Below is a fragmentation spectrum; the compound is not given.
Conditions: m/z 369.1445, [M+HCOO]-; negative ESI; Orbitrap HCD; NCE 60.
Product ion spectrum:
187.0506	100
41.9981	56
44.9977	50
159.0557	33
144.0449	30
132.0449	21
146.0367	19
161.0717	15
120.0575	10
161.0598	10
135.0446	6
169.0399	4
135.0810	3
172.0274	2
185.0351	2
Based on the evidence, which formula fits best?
C19H20N2O3
What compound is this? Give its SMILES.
Cc1ccc(CC(=O)Nc2cccc3c2CCNC3=O)cc1OC
Putative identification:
2-(3-methoxy-4-methylphenyl)-N-(1-oxo-1,2,3,4-tetrahydroisoquinolin-5-yl)acetamide
